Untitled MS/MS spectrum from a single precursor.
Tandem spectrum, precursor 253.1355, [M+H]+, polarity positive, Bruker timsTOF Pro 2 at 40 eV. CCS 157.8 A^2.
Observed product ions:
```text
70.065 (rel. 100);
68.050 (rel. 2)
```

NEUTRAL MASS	252.1274
DIAGNOSTIC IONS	70.065 = pyrrolinium (proline/pyrrolidine immonium)
FORMULA	C13H17FN2O2
SMILES	O=C(NCCOc1cccc(F)c1)C1CCCN1
